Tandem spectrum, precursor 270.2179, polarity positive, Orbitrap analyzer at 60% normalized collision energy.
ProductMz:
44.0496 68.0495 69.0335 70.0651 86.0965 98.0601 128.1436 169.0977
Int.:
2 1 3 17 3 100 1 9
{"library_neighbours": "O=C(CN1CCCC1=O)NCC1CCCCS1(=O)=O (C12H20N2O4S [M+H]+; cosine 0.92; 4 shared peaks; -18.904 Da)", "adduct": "[M+H]+", "formula": "C14H27N3O2", "fragments": "169.0977 C8H13N2O2+, 98.0601 C5H8NO+, 70.0651 C4H8N+", "diagnostic_ions": "70.0651 = pyrrolinium (proline/pyrrolidine immonium)", "class": "Amino acids, peptides, and analogues", "smiles": "CC(C)N(CCNC(=O)CN1CCCC1=O)C(C)C", "name": "pramiracetam"}
